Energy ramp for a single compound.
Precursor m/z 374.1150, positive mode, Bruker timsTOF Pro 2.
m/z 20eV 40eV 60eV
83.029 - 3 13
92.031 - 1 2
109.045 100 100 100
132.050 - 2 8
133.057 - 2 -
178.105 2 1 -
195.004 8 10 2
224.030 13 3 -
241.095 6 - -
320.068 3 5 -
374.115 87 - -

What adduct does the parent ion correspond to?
[M+H]+
What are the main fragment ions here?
224.030 C6H8F2N3O2S+; 195.004 C5H5F2N2O2S+; 109.045 C7H6F+
Suggest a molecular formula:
C16H18F3N3O2S
Report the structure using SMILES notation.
O=S(=O)(c1cnn(CC(F)F)c1)N(Cc1ccc(F)cc1)CC1CC1
